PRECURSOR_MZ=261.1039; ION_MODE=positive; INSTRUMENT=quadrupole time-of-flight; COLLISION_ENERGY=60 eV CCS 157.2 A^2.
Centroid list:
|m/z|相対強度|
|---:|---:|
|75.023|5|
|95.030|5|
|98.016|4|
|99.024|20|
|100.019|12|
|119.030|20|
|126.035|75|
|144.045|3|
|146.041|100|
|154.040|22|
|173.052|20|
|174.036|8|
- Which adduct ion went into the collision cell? [M+H]+
- What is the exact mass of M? 260.0961
- Possible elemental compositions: C6H15ClF2N6O (+0.9 ppm), C14H13FN2O2 (+2.0 ppm), C8H15F3N2O4 (-6.8 ppm), C6H18ClFN6S (-7.7 ppm); 23 CHNOPSFCl formulas within 10 ppm
- Top-ranked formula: C14H13FN2O2
- Suggested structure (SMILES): O=C(NC1CCOC1)c1cc(F)cc2cccnc12
